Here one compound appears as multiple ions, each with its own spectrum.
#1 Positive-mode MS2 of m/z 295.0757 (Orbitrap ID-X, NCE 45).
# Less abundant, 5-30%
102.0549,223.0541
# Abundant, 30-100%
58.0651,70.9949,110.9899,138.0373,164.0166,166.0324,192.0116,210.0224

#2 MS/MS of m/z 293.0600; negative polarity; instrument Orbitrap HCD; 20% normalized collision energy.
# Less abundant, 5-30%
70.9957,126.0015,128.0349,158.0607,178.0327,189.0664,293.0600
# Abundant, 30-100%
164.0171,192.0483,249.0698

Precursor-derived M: 294.0684 from 295.0757 as [M+H]+, 294.0673 from 293.0600 as [M-H]-.
So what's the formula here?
C13H14N2O4S
Product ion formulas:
from the [M+H]+ precursor, 192.0116 C9H6NO2S+, 166.0324 C8H8NOS+, 164.0166 C8H6NOS+, 138.0373 C7H8NS+, 110.9899 C5H3OS+
2D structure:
Cc1sc(-c2ccco2)nc1C(=O)N(C)C(C)C(=O)O
